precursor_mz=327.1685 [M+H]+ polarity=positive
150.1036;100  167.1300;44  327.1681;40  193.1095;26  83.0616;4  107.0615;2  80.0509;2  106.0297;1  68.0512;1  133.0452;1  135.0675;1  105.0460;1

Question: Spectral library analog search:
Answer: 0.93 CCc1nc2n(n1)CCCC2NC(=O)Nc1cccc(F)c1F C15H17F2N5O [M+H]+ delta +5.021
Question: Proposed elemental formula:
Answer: C15H18N8O
Question: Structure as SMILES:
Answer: CCc1nc2n(n1)CCCC2NC(=O)Nc1ccc2[nH]nnc2c1
Question: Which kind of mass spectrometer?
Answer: Bruker timsTOF Pro 2
Question: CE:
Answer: stepped 20/40/60 eV
Question: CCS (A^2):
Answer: 182.9
